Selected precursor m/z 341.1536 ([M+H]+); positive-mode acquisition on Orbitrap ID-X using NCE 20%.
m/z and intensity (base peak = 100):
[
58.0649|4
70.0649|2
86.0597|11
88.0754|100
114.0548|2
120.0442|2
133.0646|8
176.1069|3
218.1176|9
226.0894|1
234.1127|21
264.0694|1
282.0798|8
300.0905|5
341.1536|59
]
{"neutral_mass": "340.1457", "precursor_ion": "C16H25N2O4S+", "fragments": "218.1176 C13H16NO2+, 88.0754 C4H10NO+, 86.0597 C4H8NO+", "formula": "C16H24N2O4S", "rdbe": "6", "groups": "amide, sulfonamide, benzene ring, morpholine", "smiles": "CCCNS(=O)(=O)c1ccc(CCC(=O)N2CCOCC2)cc1"}
